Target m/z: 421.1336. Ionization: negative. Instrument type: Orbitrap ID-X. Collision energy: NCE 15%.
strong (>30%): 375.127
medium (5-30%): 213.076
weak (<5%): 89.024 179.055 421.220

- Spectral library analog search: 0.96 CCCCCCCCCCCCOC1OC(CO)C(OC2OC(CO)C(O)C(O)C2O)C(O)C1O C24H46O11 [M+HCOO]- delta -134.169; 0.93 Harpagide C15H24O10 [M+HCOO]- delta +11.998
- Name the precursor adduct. [M+HCOO]-
- State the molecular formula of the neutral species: C16H24O10
- Can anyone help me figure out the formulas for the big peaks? 375.127 C16H23O10-, 213.076 C10H13O5-
- Compound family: Lipids and lipid-like molecules > Prenol lipids > Terpene glycosides
- NP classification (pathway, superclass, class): Terpenoids > Monoterpenoids
- What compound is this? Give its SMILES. CC1C(O)CC2C(C(=O)O)=COC(OC3OC(CO)C(O)C(O)C3O)C21
- Name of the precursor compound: Loganic acid
- Biological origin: Strychnos lucida, Strychnos nux-vomica, Strychnos axillaris, Cistanche tubulosa and 61 more
